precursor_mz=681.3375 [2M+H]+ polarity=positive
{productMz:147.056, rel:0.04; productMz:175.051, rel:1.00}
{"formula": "C17H20N6O2", "groups": "amide, benzene ring, piperidine, imidazole", "smiles": "Cn1c(=O)[nH]c2ccc(C(=O)N3CCC(Cn4cncn4)CC3)cc21", "instrument": "Bruker timsTOF Pro 2", "collision_energy": "60 eV", "ccs": "241.1"}
